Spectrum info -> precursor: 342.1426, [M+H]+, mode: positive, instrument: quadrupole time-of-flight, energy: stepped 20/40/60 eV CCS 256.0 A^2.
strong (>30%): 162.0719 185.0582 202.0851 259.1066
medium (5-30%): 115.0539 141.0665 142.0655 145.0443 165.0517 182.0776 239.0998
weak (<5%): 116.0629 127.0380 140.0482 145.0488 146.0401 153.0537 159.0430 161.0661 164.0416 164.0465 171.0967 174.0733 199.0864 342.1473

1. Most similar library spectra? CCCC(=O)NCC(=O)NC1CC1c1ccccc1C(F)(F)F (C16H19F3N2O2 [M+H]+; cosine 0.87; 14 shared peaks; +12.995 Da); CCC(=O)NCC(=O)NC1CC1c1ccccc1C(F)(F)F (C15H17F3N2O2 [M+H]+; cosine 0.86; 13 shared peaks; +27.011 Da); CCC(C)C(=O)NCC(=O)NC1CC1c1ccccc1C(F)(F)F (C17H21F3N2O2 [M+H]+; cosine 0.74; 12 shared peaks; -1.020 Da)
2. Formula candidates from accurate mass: C16H18F3N3O2 (+0.6 ppm), C11H24FN5O2S2 (-0.6 ppm), C12H25Cl2N5O2 (-9.4 ppm); 57 CHNOPSFCl formulas within 10 ppm
3. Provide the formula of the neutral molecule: C16H18F3N3O2
4. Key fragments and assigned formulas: 259.1066 C12H14F3N2O+; 202.0851 C12H12NO2+; 162.0719 C10H9FN+
5. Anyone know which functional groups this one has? amide; urea; benzene ring; trifluoromethyl
6. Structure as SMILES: O=C(CNC(=O)NC1CC1)NC1CC1c1ccccc1C(F)(F)F
7. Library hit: 2-[(cyclopropylcarbamoyl)amino]-N-{2-[2-(trifluoromethyl)phenyl]cyclopropyl}acetamide
